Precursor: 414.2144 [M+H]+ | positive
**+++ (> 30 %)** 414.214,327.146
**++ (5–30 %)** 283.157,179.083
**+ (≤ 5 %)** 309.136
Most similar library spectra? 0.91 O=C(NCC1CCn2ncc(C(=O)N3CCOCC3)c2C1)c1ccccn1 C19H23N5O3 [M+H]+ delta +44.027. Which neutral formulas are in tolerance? C21H27N5O4 (+2.0 ppm), C17H32FNO9 (+2.5 ppm), C15H36N5O2PS2 (+5.6 ppm), C18H28F5N3O2 (-7.4 ppm); 83 CHNOPSFCl formulas within 10 ppm. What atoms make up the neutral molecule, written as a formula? C21H27N5O4. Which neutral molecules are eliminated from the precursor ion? C4H9NO (morpholine) to 327.146. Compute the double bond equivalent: 11. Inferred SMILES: CCOc1cccnc1C(=O)NCC1CCn2ncc(C(=O)N3CCOCC3)c2C1. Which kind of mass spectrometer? Bruker timsTOF Pro 2. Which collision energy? 20 eV. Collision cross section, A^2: 192.7.
